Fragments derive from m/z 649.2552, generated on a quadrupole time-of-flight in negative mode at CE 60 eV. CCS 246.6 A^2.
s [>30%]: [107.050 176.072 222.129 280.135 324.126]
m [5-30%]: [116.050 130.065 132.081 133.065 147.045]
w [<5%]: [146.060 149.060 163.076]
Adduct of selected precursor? [2M-H]-. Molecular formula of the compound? C19H19NO4. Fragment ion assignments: 222.129 C16H16N-; 176.072 C10H10NO2-; 107.050 C7H7O-. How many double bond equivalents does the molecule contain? 11. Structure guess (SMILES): Cc1cccc(OCC(=O)N2CC(CC(=O)O)c3ccccc32)c1. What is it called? 2-{1-[2-(3-methylphenoxy)acetyl]-2,3-dihydro-1H-indol-3-yl}acetic acid.
